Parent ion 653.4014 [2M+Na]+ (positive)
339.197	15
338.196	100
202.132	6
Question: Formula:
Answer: C17H25N5O
Question: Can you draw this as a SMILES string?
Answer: n1ccn(C)c1CC1CCCN(C(=O)c2cc(C(C)C)[nH]n2)C1
Question: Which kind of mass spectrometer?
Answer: Bruker timsTOF Pro 2
Question: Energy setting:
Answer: 20/40/60 eV combined
Question: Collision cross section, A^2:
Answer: 253.4
